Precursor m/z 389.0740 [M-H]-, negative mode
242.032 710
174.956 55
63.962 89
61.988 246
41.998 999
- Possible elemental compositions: C18H11FN8S (+0.3 ppm), C17H18N4O3S2 (-1.9 ppm), C11H23ClN4O5S2 (+3.7 ppm), C19H13F3N2O4 (-3.8 ppm); 101 CHNOPSFCl formulas within 5 ppm
- What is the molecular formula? C17H18N4O3S2
- What's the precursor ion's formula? C17H17N4O3S2-
- Annotate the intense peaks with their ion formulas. 242.032 C10H12NO2S2-; 63.962 O2S-
- Which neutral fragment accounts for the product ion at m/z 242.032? C7H5N3O
- Write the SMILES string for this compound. O=S(=O)(NC1(c2nc(-c3cccnc3)no2)CCCCC1)c1cccs1
- Instrument: Orbitrap ID-X
- CE: 30% (normalized)
